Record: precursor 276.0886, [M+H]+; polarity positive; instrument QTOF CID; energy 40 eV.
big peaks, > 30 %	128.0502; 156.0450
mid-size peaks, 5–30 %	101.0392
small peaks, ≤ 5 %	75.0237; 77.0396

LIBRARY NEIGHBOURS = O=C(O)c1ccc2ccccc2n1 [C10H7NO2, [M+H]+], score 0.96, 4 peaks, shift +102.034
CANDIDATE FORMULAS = C15H9N5O (+2.2 ppm), C7H10F5N5O (+2.8 ppm), C11H14FNO6 (+2.9 ppm), C13H14N3O2P (-3.8 ppm), C7H13F4N5S (-5.3 ppm); 27 CHNOPSFCl formulas within 10 ppm
FORMULA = C15H9N5O
DIAGNOSTIC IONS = 77.0396 = phenyl
SMILES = c1cnc2c(-c3nc(-c4cnccn4)no3)cccc2c1
